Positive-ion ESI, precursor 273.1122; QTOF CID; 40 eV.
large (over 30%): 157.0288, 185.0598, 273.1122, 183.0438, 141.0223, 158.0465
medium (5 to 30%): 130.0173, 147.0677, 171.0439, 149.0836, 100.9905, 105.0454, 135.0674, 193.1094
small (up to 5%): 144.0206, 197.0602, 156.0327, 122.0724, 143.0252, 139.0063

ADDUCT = [M+H]+
FORMULA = C11H17ClN4O2
SMILES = COCC1CN(c2ncnc(N)c2Cl)CC(C)O1
